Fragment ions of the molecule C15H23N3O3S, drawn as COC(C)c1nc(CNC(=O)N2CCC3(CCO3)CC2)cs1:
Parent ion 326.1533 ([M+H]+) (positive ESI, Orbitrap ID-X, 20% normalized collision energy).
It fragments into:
98.096	56	C6H12N+
110.096	54	C7H12N+
124.021	70	C6H6NS+
128.107	975	C7H14NO+
156.048	24	C7H10NOS+
167.027	910	C7H7N2OS+
183.048	21
199.053	999	C8H11N2O2S+
230.048	51
296.143	22	C14H22N3O2S+
326.153	78	C15H24N3O3S+
